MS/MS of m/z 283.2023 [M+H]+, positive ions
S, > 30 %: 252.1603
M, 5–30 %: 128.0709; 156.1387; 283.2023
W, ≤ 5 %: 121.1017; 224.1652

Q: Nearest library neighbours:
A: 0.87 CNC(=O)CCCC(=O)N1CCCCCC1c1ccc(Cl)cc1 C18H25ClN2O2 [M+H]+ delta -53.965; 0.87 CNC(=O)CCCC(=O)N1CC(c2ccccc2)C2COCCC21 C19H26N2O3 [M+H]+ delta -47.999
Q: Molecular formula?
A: C15H26N2O3
Q: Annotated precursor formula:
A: C15H27N2O3+
Q: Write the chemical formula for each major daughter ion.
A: 252.1603 C14H22NO3+; 156.1387 C9H18NO+; 128.0709 C6H10NO2+; 121.1017 C9H13+
Q: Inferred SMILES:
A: CNC(=O)CCCC(=O)N1CCC2(CCOCC2)C1C
Q: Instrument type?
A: Bruker timsTOF Pro 2
Q: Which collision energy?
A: 20 eV
